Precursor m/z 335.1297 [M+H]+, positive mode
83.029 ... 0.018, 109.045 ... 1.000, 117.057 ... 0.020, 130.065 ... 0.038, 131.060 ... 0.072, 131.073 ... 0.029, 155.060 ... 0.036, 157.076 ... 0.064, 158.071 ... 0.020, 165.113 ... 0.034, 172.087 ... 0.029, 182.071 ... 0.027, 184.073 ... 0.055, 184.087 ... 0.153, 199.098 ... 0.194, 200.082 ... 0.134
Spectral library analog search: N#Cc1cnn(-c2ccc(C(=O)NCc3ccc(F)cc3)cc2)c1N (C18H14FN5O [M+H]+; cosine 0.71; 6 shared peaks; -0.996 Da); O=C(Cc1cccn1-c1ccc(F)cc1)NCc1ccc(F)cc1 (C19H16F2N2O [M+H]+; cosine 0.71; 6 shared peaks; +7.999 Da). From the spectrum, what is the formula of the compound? C19H15FN4O. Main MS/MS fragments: 199.098 C11H11N4+, 157.076 C10H9N2+, 155.060 C10H7N2+, 131.060 C8H7N2+, 109.045 C7H6F+. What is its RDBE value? 14. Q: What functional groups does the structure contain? benzene ring, pyrazole, aryl fluoride. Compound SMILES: Cn1nccc1-c1cccc(-c2noc(Cc3ccccc3F)n2)c1. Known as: 5-[(2-FLUOROPHENYL)METHYL]-3-[3-(1-METHYL-1H-PYRAZOL-5-YL)PHENYL]-1,2,4-OXADIAZOLE. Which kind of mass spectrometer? Orbitrap ID-X. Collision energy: NCE 60%.
